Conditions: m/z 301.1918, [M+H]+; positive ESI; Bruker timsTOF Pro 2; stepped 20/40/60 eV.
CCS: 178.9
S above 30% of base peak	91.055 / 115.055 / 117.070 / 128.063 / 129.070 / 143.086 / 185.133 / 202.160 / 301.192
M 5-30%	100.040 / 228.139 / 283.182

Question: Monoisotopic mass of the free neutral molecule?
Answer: 300.1838
Question: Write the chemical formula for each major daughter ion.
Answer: 202.160 C14H20N+; 185.133 C14H17+; 143.086 C11H11+; 129.070 C10H9+; 128.063 C10H8+; 117.070 C9H9+; 115.055 C9H7+; 91.055 C7H7+
Question: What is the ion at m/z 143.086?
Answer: C11H11+
Question: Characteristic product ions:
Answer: 91.055 = benzyl/tropylium
Question: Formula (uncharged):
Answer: C18H24N2O2
Question: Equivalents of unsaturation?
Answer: 8
Question: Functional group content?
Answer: amide; benzene ring
Question: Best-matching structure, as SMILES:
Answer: C1CCC(C=Cc2ccccc2)N(C(=O)CC(=O)NC)CC1
